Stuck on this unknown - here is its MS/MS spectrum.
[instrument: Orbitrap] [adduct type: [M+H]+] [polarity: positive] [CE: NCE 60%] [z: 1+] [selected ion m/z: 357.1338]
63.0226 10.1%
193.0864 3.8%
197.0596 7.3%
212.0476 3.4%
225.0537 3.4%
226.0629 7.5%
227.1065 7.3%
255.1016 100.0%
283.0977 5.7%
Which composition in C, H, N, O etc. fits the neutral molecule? C20H20O6. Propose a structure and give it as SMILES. CCCc1cc2c(=O)c(-c3ccc(C(=O)OCC)o3)coc2cc1OC.
